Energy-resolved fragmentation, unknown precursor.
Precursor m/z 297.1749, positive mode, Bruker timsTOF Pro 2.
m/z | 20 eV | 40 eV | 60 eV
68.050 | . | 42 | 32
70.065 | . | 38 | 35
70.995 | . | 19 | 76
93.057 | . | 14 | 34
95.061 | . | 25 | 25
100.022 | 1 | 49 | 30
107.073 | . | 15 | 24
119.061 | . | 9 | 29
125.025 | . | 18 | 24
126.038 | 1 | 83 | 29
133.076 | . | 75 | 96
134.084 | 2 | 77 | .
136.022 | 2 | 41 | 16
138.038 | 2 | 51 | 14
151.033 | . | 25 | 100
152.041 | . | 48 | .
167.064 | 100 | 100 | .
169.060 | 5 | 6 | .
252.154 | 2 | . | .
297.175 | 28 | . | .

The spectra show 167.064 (C8H11N2S+) as the strongest signal at low energy, with 151.033 (C7H7N2S+) taking its place at high energy.
Q: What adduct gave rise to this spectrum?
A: [M+H]+
Q: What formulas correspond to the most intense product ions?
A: 167.064 C8H11N2S+; 152.041 C7H8N2S+; 151.033 C7H7N2S+; 138.038 C7H8NS+; 136.022 C7H6NS+; 107.073 C7H9N+; 100.022 C4H6NS+; 95.061 C5H7N2+
Q: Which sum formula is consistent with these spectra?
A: C14H24N4OS
Q: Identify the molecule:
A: 2-[({2-[cyclopropyl(methyl)amino]-1,3-thiazol-4-yl}methyl)(2-methylpropyl)amino]acetamide
Q: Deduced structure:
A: C1CC1N(C)c1nc(CN(CC(N)=O)CC(C)C)cs1
